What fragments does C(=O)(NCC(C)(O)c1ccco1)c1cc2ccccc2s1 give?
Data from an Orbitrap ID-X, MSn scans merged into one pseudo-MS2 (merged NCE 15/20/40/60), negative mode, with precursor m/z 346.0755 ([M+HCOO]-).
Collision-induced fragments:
Ion m/z	Abundance
41.9983	39
44.9977	7
56.9803	35
98.0247	15
133.0117	100
166.0509	36
232.0437	28
300.0692	61
